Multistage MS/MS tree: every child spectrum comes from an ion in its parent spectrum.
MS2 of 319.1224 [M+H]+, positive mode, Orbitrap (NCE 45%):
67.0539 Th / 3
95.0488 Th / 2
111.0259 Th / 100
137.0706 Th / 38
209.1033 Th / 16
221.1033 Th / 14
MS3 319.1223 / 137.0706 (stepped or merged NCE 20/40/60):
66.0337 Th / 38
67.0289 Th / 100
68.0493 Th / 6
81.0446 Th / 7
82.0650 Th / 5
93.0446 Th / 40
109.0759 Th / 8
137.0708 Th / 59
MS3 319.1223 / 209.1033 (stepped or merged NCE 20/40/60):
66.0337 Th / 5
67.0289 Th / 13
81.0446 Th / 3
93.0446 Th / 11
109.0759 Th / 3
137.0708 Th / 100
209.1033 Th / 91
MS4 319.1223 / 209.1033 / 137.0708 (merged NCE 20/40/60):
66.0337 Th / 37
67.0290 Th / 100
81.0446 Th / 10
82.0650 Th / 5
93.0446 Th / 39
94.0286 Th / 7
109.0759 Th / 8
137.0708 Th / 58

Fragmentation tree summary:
C15H19N4O2S+, minus C6H6S gives C9H13N4O2+
Question: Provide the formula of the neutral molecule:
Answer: C15H18N4O2S
Question: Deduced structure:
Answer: O=C(NCCc1cccs1)c1cc(N2CCOCC2)ncn1
